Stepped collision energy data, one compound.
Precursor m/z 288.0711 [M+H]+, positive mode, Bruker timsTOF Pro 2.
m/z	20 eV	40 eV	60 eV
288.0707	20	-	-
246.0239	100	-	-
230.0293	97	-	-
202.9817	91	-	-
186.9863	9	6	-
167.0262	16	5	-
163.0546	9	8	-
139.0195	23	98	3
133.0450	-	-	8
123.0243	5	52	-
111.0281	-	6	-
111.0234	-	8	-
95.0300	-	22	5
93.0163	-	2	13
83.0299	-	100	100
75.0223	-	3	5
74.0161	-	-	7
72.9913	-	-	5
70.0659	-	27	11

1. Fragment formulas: 246.0239 C9H9FNO4S+, 230.0293 C9H9FNO3S+, 202.9817 C7H4FO4S+, 139.0195 C7H4FO2+, 123.0243 C7H4FO+, 95.0300 C6H4F+, 70.0659 C4H8N+
2. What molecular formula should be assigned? C12H14FNO4S
3. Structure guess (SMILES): C=CCN(CC)S(=O)(=O)c1cc(F)cc(C(=O)O)c1
